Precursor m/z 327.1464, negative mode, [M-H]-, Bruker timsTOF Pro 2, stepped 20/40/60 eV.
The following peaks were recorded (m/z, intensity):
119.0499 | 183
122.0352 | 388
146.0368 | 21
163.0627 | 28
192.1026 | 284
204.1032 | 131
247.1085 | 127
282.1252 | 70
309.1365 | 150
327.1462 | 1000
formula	C17H20N4O3
groups	amide, benzene ring
smiles	CCOc1ccc(CC(CNC(=O)c2cnccn2)C(N)=O)cc1
